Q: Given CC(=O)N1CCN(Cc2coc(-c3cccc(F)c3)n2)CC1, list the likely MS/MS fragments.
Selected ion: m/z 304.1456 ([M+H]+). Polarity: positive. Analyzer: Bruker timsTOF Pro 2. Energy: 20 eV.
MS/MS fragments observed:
[112.076,3] C6H10NO+
[121.045,11]
[148.056,19] C9H7FN+
[176.052,100] C10H7FNO+
[261.103,6] C14H14FN2O2+
[262.136,42] C14H17FN3O+
[304.146,86] C16H19FN3O2+
